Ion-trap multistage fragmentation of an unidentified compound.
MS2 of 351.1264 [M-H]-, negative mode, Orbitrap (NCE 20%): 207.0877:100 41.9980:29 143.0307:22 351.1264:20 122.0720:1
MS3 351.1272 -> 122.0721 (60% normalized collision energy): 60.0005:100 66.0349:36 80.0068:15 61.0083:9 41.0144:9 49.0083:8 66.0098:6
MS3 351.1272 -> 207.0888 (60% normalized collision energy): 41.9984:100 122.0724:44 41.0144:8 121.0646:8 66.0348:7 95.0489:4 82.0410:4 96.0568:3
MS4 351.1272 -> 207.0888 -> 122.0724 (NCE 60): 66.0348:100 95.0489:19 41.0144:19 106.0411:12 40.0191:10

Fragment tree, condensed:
C16H17F2N4O3- -(C10H9F2NO3)-> C6H8N3-
C16H17F2N4O3- -(C7H6F2O)-> C9H11N4O2- -(C3H3NO2)-> C6H8N3-
Formula	C16H18F2N4O3
Smiles	COc1ccc(F)c(C(=O)NCC2CCC(c3n[nH]c(C)n3)O2)c1F
Name	2,6-difluoro-3-methoxy-N-{[(2R,5S)-5-(3-methyl-1H-1,2,4-triazol-5-yl)oxolan-2-yl]methyl}benzamide
